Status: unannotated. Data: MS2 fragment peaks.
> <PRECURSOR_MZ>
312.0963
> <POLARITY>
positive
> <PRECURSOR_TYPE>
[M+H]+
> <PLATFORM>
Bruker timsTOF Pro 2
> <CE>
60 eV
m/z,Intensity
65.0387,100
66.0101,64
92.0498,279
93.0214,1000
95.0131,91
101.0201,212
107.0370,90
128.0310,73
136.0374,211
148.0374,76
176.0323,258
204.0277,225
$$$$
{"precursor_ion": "C14H13F3N3O2+", "formula": "C14H12F3N3O2", "rdbe": "9", "groups": "amide, pyridine, trifluoromethyl", "smiles": "c1cc(C)nc(NC(=O)c2ccc(OCC(F)(F)F)nc2)c1", "name": "N-(6-methylpyridin-2-yl)-6-(2,2,2-trifluoroethoxy)pyridine-3-carboxamide"}
